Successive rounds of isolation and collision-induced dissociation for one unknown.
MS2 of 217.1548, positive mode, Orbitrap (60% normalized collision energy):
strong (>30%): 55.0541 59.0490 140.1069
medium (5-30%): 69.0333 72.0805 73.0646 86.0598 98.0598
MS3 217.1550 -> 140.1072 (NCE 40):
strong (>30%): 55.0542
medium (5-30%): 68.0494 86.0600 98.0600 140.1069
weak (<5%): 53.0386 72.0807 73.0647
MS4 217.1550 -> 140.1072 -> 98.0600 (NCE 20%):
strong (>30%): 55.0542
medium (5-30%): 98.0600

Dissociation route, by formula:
C10H21N2O3+ -(C2H7NO2)-> C8H14NO+ -(C3H6)-> C5H8NO+
adduct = [M+H]+
formula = C10H20N2O3
smiles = COC(=O)C(C)(C)CNC(=O)CCCN
